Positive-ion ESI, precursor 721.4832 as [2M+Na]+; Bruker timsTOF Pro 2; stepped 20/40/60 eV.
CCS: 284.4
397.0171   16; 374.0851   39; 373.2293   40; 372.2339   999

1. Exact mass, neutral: 349.2478
2. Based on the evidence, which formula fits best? C18H31N5O2
